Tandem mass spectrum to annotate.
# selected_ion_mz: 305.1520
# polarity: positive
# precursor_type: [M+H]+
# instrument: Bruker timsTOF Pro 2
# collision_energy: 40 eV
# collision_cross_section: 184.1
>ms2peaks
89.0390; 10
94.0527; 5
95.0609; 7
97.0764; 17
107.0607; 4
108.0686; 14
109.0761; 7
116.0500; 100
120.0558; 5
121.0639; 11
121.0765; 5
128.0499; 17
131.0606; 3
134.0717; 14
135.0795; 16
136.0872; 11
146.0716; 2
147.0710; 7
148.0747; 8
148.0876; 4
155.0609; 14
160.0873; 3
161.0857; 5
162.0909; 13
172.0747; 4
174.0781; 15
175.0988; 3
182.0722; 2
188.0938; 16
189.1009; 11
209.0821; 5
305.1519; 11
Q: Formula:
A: C17H16N6
Q: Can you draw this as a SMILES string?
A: Cc1cc(C)n(-c2cncc(NCc3ccc(C#N)cc3)n2)n1
